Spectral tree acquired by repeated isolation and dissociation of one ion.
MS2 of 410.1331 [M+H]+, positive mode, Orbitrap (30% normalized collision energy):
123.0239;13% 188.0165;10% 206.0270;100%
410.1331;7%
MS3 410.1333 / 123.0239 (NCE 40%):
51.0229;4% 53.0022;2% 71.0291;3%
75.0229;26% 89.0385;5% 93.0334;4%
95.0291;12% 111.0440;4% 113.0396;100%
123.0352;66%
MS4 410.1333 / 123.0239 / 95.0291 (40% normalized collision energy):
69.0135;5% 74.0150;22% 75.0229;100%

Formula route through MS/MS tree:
C22H21FN3O2S+, minus C15H17N3OS gives C7H4FO+, minus CO gives C6H4F+
1. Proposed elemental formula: C22H20FN3O2S
2. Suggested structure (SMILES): O=C(c1cccc(F)c1)N1CCCN(C(=O)c2ncsc2-c2ccccc2)CC1
